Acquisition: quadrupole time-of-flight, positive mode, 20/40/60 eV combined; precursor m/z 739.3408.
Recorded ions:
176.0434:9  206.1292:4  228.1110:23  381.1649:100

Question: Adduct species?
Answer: [2M+Na]+
Question: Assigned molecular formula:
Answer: C17H22N6O3
Question: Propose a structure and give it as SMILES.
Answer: CCc1cc(O)nc(CN2CCCC2c2nc(C(=O)NC3CC3)no2)n1
